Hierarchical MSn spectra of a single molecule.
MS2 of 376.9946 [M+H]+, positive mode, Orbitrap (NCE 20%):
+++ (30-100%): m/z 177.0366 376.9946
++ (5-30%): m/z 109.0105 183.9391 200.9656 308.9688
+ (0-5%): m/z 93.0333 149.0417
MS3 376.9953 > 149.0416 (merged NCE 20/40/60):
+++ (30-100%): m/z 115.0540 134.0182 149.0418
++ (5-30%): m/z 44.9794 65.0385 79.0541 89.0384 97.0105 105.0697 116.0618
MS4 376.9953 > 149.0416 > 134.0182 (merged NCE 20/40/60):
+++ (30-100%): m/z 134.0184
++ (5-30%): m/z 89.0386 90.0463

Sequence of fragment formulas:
C16H14BrN2O2S+ -(C7H5BrN2O2)-> C9H9S+ -(CH3)-> C8H6S+
Formula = C16H13BrN2O2S
Name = 5-bromo-N-[2-(furan-2-yl)-2-(thiophen-3-yl)ethyl]pyridine-3-carboxamide
Smiles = O=C(NCC(c1ccsc1)c1ccco1)c1cncc(Br)c1
